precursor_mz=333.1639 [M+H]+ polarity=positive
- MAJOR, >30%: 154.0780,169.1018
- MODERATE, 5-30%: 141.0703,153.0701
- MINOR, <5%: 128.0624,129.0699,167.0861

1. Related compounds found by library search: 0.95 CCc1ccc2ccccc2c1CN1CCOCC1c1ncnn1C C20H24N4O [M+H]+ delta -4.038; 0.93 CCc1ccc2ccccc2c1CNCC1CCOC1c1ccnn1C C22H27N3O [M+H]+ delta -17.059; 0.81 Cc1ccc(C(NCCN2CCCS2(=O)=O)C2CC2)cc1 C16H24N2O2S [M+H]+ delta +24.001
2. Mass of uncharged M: 332.1558
3. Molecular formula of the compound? C18H24N2O2S
4. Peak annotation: 169.1018 C13H13+; 167.0861 C13H11+; 154.0780 C12H10+; 153.0701 C12H9+; 141.0703 C11H9+
5. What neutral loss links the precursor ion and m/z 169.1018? C5H12N2O2S
6. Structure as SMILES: CCc1ccc2ccccc2c1CN1CCC(S(N)(=O)=O)CC1
7. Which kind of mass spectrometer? Bruker timsTOF Pro 2
8. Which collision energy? 40 eV
9. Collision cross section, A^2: 178.5
